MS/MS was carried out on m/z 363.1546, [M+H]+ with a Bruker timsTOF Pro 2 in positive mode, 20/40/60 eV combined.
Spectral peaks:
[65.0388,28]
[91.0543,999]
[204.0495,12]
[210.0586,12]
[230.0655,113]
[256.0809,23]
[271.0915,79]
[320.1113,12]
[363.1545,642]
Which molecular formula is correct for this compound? C17H17F3N6
Any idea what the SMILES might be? FC(F)(F)c1nc(N2CCN(Cc3ccccc3)CC2)c2nc[nH]c2n1
